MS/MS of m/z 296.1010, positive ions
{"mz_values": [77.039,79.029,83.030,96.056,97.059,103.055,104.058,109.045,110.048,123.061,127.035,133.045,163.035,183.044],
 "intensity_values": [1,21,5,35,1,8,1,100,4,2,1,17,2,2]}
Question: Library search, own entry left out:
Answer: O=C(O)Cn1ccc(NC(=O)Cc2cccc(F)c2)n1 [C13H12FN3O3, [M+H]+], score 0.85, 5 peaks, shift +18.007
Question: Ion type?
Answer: [M+H]+
Question: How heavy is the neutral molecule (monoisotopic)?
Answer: 295.0932
Question: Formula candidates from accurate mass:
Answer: C9H10FN9O2 (-1.4 ppm), C14H12F3N3O (+1.6 ppm), C13H23Cl2NS (+3.0 ppm), C8H17ClF3N3O3 (+9.0 ppm); 38 CHNOPSFCl formulas within 10 ppm
Question: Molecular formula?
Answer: C14H12F3N3O
Question: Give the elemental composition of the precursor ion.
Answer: C14H13F3N3O+
Question: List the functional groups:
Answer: amide; benzene ring; trifluoromethyl
Question: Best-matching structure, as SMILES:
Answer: O=C(CC(c1ccccc1)C(F)(F)F)Nc1cnccn1
Question: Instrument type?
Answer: Bruker timsTOF Pro 2
Question: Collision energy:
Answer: 60 eV
Question: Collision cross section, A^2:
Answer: 158.5
